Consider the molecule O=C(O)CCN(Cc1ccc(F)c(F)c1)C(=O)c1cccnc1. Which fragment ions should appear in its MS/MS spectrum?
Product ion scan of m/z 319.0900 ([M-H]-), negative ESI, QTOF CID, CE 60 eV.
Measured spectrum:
**DOMINANT, above 30% of base peak** 78.035 [C5H4N-] / 113.023 [C5H5O3-]
**INTERMEDIATE, 5-30%** 73.008 [C6H-] / 93.015 [C6H2F-] / 138.014 [C7H2F2N-] / 140.034
**MINOR, below 5%** 118.009 [C7HFN-]
Ion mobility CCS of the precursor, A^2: 173.5
